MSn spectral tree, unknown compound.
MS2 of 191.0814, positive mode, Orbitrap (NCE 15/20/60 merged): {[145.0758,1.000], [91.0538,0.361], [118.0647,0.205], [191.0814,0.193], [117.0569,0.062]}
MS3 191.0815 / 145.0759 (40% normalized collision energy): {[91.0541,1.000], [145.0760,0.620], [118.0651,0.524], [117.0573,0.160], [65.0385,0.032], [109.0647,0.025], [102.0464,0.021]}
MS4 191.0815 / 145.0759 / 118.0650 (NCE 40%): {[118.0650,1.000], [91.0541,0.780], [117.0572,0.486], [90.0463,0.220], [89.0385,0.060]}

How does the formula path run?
C10H11N2O2+, minus CH2O2 gives C9H9N2+, minus CHN gives C8H8N+
{"adduct": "[M+H]+", "formula": "C10H10N2O2", "smiles": "Cn1nc(CC(=O)O)c2ccccc21"}
